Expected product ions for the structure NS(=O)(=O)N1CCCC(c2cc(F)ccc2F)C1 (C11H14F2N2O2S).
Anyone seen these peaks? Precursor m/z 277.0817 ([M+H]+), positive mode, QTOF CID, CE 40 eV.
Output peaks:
[79.9803 [3%] [H2NO2S+], 109.0071 [18%], 127.0359 [100%] [C7H5F2+], 133.0446 [6%] [C9H6F+], 141.0521 [6%] [C8H7F2+], 147.0593 [2%] [C5H11N2OS+], 151.0357 [3%] [C9H5F2+], 153.0509 [18%] [C9H7F2+], 167.0661 [8%] [C10H9F2+], 173.0523 [2%], 196.0946 [3%] [C11H12F2N+], 201.0467 [20%]]
